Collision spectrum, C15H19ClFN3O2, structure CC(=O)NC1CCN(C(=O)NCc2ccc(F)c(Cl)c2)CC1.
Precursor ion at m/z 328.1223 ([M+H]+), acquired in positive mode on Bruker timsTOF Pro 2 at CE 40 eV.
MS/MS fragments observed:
67.0549 = 12.2 [C5H7+]
82.0655 = 3.7 [C5H8N+]
84.0812 = 47.6 [C5H10N+]
98.0605 = 7.0 [C5H8NO+]
99.0557 = 74.6 [C4H7N2O+]
110.0611 = 8.1
126.0917 = 16.9 [C7H12NO+]
127.0872 = 100.0 [C6H11N2O+]
141.0672 = 3.0 [C6H9N2O2+]
143.0063 = 35.5 [C7H5ClF+]
143.1184 = 7.1 [C7H15N2O+]
169.0978 = 43.6 [C8H13N2O2+]
Collision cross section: 174.3
